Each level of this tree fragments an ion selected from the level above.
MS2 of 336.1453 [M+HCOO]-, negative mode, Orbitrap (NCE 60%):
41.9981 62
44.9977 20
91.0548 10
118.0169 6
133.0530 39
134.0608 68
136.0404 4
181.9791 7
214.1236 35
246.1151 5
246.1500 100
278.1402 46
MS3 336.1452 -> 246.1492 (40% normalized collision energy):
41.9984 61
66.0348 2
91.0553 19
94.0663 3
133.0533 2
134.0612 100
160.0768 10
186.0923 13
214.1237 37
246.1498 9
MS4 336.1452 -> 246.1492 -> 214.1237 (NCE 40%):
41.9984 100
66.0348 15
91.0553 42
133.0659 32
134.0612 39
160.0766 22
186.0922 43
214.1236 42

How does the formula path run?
C17H22NO6- -(C2H2O4)-> C15H20NO2- -(CH4O)-> C14H16NO-
FORMULA: C16H21NO4
SMILES: COC1CCCCC1NC(=O)c1cccc(CC(=O)O)c1
